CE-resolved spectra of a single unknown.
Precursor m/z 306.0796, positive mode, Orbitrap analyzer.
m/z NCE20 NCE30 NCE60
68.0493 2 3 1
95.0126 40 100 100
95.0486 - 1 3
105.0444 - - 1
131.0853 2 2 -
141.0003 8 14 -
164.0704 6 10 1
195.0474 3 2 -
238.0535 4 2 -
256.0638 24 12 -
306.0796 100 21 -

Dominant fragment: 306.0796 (C15H16NO4S+) at low energy, 95.0126 (C5H3O2+) at high energy.
1. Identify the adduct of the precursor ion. [M+H]+
2. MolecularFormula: C15H15NO4S
3. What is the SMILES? O=C(c1ccco1)N1CCC(S(=O)(=O)c2ccccc2)C1
